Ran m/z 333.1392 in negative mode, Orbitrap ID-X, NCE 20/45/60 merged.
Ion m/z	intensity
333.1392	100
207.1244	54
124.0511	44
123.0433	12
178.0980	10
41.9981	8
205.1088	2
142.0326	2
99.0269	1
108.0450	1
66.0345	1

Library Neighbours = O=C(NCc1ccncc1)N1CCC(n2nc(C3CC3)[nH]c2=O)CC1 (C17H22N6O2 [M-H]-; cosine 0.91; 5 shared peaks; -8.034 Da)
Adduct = [M-H]-
Candidate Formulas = C16H22N4O2S (+0.4 ppm), C12H25ClF2N2O4 (-1.8 ppm), C10H25Cl2FN6O (+4.1 ppm), C15H26O6S (+4.4 ppm); 26 CHNOPSFCl formulas within 5 ppm
Formula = C16H22N4O2S
Smiles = O=C(N1CCC(n2nc(C3CC3)[nH]c2=O)CC1)C12CSC(C1)C2
